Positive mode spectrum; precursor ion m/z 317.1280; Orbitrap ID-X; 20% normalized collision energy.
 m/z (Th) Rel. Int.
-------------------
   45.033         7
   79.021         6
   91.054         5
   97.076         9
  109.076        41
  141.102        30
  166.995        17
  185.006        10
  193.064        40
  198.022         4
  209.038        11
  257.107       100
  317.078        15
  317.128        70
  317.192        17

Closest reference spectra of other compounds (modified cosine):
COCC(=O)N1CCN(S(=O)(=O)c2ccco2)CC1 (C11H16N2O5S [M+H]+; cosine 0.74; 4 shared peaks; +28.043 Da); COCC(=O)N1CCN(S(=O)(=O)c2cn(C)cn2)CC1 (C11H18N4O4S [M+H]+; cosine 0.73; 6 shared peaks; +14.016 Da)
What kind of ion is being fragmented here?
[M+H]+
Predicted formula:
C12H20N4O4S
Peak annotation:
257.107 C10H17N4O2S+; 209.038 C9H9N2O2S+; 193.064 C6H13N2O3S+; 141.102 C7H13N2O+; 109.076 C6H9N2+
Proposed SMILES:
COCC(=O)N1CCN(S(=O)(=O)c2c(C)cnn2C)CC1
